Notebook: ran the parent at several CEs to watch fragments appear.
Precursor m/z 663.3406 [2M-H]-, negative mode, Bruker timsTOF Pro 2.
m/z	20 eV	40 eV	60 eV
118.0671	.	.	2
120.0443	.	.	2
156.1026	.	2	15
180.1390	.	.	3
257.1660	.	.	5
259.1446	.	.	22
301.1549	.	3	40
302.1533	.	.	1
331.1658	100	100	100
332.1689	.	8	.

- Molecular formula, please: C18H24N2O4
- Any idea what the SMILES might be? O=C(O)CCC1CCN(C(=O)C2CCOC2c2ccncc2)CC1
